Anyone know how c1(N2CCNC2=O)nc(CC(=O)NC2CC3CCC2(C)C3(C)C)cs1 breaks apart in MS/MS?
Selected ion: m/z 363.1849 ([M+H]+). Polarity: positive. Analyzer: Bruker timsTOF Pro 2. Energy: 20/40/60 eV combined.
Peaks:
363.186 Th, 999
182.039 Th, 460
81.071 Th, 397
227.060 Th, 367
137.133 Th, 144
95.086 Th, 130
210.034 Th, 75
79.055 Th, 65
154.044 Th, 43
138.067 Th, 38
184.054 Th, 20
CCS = 196.3
